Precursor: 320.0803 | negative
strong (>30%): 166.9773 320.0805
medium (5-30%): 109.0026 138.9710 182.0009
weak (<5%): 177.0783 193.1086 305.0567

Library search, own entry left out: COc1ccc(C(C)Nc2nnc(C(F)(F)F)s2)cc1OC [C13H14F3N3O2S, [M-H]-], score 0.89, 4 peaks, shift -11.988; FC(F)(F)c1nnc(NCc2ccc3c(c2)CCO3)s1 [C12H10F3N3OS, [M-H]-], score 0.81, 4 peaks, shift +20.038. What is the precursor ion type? [M-H]-. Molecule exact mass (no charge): 321.0871. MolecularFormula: C11H14F3N5OS. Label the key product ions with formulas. 305.0567 C10H10F3N5OS-, 182.0009 C4H3F3N3S-. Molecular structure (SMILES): n1nc(C(F)(F)F)sc1NCc1c(CC)nn(C)c1OC. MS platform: Bruker timsTOF Pro 2. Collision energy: 20 eV. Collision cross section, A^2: 170.7.
